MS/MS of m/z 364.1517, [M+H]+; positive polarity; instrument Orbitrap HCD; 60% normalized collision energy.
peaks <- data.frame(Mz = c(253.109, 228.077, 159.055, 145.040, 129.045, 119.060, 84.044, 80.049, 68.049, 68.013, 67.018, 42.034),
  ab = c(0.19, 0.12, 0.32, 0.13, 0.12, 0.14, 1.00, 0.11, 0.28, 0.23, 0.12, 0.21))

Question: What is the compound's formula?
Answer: C18H17N7O2
Question: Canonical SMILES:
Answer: O=c1cc(C)nc(-c2cccc(NC(=O)c3cn(CCCC#N)nn3)c2)[nH]1
